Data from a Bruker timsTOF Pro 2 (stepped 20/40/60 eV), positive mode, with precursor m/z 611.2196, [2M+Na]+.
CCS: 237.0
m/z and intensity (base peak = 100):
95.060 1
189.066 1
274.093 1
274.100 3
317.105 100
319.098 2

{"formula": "C13H18N4O2S", "fragments": "317.105 C13H18N4NaO2S+", "smiles": "Cc1nc(C2CCCN2C(=O)C2(NC(N)=O)CC2)cs1"}
